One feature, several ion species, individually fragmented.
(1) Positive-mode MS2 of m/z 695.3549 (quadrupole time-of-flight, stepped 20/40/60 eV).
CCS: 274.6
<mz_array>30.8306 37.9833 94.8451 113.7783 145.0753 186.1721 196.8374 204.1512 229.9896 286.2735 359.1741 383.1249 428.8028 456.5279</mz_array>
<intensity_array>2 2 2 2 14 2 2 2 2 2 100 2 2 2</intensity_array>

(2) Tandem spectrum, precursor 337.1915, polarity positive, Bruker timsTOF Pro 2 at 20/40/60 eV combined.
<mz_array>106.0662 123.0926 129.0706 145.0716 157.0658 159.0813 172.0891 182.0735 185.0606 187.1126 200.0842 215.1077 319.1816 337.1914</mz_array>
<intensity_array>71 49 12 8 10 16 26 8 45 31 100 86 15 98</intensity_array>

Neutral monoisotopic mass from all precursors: 336.1828 from 695.3549 as [2M+Na]+, 336.1842 from 337.1915 as [M+H]+.
{"formula": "C21H24N2O2", "fragments": "from the [M+H]+ precursor, 215.1077 C14H15O2+, 200.0842 C13H12O2+, 185.0606 C12H9O2+, 123.0926 C7H11N2+, 106.0662 C7H8N+", "smiles": "Cc1cc2c(cc1C)C1(CCO2)CC1C(=O)NC(C)c1ccccn1"}
